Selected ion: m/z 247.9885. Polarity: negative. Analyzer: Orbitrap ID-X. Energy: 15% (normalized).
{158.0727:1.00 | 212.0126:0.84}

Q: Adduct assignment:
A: [M+Cl]-
Q: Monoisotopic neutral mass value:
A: 213.0193
Q: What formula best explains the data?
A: C9H8ClNO3
Q: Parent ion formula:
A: C9H8Cl2NO3-
Q: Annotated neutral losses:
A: ClH (hydrogen chloride) to 212.0126
Q: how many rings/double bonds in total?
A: 6
Q: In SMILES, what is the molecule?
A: c1cc(C(=O)O)c(Cl)cc1NC(C)=O
